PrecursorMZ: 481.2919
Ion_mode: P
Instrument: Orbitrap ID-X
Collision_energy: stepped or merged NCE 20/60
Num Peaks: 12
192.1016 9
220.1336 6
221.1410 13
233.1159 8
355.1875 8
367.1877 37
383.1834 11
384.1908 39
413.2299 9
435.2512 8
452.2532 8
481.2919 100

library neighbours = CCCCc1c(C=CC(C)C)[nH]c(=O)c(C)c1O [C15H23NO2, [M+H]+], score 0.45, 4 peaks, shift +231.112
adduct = [M+H]+
candidate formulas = C24H38F2N6S (-0.1 ppm), C26H36N6O3 (-0.6 ppm), C21H37ClN10O (+1.2 ppm), C20H41ClF4N4O2 (-1.7 ppm); 56 CHNOPSFCl formulas within 5 ppm
formula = C26H36N6O3
smiles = CCOc1cc(N2CCC(O)CC2)ccc1Nc1ncc2c(n1)N(C1CCCC1)CCC(=O)N2C
name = Mps1-IN-2
